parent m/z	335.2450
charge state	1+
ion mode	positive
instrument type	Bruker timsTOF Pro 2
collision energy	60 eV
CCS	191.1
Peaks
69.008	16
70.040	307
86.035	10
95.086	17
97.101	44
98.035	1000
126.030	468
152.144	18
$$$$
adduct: [M+H]+
formula: C18H30N4O2
smiles: CC1CCC(N(C(=O)Cn2cnn(C(C)(C)C)c2=O)C2CC2)CC1
